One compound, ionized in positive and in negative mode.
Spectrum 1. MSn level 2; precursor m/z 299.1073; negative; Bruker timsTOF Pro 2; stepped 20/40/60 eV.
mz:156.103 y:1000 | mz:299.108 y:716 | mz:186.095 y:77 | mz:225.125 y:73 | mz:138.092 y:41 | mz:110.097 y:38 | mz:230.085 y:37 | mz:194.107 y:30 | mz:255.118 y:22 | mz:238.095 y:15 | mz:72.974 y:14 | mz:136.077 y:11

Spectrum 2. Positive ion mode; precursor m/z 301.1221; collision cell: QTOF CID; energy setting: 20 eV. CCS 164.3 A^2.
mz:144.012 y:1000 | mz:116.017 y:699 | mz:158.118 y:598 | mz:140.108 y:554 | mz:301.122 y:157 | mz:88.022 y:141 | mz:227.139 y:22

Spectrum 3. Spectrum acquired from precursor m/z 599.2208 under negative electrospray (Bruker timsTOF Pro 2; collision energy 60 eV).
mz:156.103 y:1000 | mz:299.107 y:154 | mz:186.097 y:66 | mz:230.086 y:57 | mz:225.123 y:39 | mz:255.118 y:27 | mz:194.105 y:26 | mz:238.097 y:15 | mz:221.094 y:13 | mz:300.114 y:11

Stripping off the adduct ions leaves 300.1146 from 299.1073 as [M-H]-; 300.1148 from 301.1221 as [M+H]+; 300.1140 from 599.2208 as [2M-H]-.
- What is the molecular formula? C13H20N2O4S
- Label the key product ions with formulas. from the [M-H]- precursor, 230.085 C10H16NO3S-; 225.125 C11H17N2O3-; 156.103 C8H14NO2-; 138.092 C8H12NO-; 110.097 C7H12N-
- Structure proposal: O=C(O)CCC1CCCCN1C(=O)CN1CSCC1=O
